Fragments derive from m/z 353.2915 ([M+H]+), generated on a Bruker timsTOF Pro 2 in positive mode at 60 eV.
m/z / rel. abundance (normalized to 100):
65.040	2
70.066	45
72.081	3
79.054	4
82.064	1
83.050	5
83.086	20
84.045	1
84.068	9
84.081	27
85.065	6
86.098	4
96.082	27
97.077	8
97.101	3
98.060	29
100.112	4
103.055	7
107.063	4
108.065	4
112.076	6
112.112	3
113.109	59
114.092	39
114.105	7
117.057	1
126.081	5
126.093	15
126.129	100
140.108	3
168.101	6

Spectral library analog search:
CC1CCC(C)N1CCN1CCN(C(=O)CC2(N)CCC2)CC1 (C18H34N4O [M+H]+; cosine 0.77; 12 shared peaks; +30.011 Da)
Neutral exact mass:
352.2838
Neutral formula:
C19H36N4O2
Write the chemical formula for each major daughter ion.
126.129 C8H16N+; 114.092 C6H12NO+; 113.109 C6H13N2+; 98.060 C5H8NO+; 96.082 C6H10N+; 84.081 C5H10N+; 83.086 C6H11+; 70.066 C4H8N+
Mass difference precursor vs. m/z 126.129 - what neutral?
C11H21N3O2
What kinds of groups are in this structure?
amide; secondary amine; tertiary amine; piperazine; pyrrolidine
Tentative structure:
O=C(CNCC1CCCO1)N1CCN(CCN2C(C)CCC2C)CC1
